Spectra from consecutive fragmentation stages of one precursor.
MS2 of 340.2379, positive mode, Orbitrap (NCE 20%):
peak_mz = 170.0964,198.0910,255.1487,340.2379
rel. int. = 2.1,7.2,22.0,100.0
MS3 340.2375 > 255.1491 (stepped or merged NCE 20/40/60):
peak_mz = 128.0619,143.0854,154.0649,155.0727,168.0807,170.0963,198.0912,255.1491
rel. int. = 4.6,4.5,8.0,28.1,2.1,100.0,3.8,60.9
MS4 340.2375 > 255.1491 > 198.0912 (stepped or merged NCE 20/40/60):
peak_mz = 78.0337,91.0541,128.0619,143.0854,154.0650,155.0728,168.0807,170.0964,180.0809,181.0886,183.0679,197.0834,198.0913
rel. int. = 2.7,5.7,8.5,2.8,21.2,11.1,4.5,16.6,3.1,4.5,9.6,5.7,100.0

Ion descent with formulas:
C21H30N3O+ -(C5H11N)-> C16H19N2O+ -(C3H7N)-> C13H12NO+
Q: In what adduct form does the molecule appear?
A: [M+H]+
Q: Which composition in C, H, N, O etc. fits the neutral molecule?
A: C21H29N3O
Q: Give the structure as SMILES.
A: Cc1ccc(-n2cccc2CC(=O)NCCCN2CCCCC2)cc1
Q: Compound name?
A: 2-[1-(4-METHYLPHENYL)-1H-PYRROL-2-YL]-N-[3-(PIPERIDIN-1-YL)PROPYL]ACETAMIDE
